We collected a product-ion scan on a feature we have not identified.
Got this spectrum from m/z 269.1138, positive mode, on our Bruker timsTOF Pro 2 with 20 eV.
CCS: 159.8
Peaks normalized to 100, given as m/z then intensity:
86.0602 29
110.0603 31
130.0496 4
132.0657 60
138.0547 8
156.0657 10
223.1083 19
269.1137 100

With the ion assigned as [M+H]+, the free molecule has mass 269.1138 - 1.0073 = 268.1065.
The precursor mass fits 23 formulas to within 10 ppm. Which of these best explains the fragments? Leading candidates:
C9H17FN2O6 -2.0 ppm, 70%
C12H16N2O5 +2.2 ppm, 100%
C7H17ClN6O3 +5.4 ppm, 74%
C10H13FN6O2 -7.0 ppm, 100%
C11H17N4O2P -8.9 ppm, 88%
Tie-break: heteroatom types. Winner C12H16N2O5 (+2.2 ppm, RDBE 6); runner-up C10H13FN6O2 needs more element kinds.
Observed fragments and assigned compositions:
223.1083 C11H15N2O3+, loss of formic acid (or H2O + CO) (CH2O2)
156.0657 C7H10NO3+, loss of C5H7NO2
138.0547 C7H8NO2+, loss of C5H9NO3
132.0657 C5H10NO3+, loss of C7H7NO2
130.0496 C5H8NO3+, loss of C7H9NO2
110.0603 C6H8NO+, loss of C6H9NO4
86.0602 C4H8NO+, loss of C8H9NO4
The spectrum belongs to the C12H16N2O5 compound Cc1noc(C)c1CC(=O)N1CCOCC1C(=O)O.
